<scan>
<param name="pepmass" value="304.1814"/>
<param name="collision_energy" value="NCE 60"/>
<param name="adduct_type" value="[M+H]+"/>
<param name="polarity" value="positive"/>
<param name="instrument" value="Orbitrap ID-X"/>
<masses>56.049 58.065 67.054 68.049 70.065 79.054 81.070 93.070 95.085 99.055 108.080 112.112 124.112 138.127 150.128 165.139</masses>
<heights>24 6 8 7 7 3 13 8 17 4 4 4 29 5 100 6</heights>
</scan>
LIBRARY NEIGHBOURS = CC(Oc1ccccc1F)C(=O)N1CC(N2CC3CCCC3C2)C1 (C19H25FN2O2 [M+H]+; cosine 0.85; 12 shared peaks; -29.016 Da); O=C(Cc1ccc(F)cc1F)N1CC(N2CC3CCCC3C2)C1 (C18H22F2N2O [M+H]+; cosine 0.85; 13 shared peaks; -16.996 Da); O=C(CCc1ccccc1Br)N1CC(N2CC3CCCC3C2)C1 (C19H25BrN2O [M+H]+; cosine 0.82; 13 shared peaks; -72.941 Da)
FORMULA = C17H22FN3O
SMILES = C12CCCC1CN(C1CN(C(=O)Nc3ccccc3F)C1)C2
